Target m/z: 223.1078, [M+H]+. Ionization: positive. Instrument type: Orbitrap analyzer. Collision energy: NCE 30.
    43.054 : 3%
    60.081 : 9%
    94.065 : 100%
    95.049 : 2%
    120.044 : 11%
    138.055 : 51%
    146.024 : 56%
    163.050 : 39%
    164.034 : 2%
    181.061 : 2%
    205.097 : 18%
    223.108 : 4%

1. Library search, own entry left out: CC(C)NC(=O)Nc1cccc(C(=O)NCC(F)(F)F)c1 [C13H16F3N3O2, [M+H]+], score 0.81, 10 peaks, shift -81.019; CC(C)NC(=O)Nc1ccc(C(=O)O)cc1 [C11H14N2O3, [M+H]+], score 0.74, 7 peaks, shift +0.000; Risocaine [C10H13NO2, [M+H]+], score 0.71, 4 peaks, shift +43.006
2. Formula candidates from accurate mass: C11H14N2O3 (+0.4 ppm), C9H16F2N2S (+1.3 ppm), C6H15ClN6O (+4.2 ppm), C8H15FN2O4 (-4.8 ppm)
3. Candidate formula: C11H14N2O3
4. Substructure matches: carboxylic acid; urea; benzene ring
5. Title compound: 3-{[(propan-2-yl)carbamoyl]amino}benzoic acid
6. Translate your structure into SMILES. CC(C)NC(=O)Nc1cccc(C(=O)O)c1
